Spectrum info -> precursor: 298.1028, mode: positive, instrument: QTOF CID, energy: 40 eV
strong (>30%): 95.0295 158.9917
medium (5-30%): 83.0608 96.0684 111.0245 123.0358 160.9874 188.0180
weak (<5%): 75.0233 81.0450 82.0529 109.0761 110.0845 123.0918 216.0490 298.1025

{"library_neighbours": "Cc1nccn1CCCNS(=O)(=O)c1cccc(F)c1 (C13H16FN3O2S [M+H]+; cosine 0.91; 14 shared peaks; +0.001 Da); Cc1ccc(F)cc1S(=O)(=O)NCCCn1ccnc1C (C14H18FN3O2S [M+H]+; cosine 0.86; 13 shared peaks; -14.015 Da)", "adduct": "[M+H]+", "candidate_formulas": "C10H17F2N3O3S (-1.2 ppm), C13H16FN3O2S (+2.7 ppm), C11H21FNO3PS (-2.9 ppm), C11H18F2NO4P (+4.6 ppm), C14H17FNO3P (+8.5 ppm); 34 CHNOPSFCl formulas within 10 ppm", "formula": "C13H16FN3O2S", "name": "2-fluoro-N-[3-(2-methyl-1H-imidazol-1-yl)propyl]benzene-1-sulfonamide", "smiles": "Cc1nccn1CCCNS(=O)(=O)c1ccccc1F"}
